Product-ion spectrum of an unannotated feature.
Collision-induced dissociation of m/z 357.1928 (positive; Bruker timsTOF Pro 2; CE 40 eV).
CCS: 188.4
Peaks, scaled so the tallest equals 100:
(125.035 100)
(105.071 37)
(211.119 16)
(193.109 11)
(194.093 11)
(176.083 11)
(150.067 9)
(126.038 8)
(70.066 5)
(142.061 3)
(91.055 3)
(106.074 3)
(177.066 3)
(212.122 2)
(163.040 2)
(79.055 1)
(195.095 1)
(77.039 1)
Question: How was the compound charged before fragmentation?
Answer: [M+H]+
Question: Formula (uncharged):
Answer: C19H24N4O3
Question: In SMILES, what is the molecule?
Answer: CC(CC(=O)NC1CC(NC(=O)c2cc(O)n(C)n2)C1)c1ccccc1
Question: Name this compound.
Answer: 5-hydroxy-1-methyl-N-[(1s,3s)-3-(3-phenylbutanamido)cyclobutyl]-1H-pyrazole-3-carboxamide
